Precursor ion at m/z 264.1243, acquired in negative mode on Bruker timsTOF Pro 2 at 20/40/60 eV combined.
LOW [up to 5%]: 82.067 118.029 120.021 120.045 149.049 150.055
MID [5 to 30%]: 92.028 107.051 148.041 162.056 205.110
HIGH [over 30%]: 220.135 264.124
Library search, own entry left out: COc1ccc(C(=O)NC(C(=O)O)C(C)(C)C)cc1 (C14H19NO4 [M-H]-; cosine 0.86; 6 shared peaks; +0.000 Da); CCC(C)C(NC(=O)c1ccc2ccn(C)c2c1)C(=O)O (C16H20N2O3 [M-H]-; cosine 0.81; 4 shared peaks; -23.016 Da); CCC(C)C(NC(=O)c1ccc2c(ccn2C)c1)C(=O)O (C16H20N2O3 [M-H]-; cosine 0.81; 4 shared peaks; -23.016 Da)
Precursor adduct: [M-H]-
Enter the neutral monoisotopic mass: 265.1314
Which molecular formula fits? C14H19NO4
Inferred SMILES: COc1ccc(C(=O)NC(CC(C)C)C(=O)O)cc1
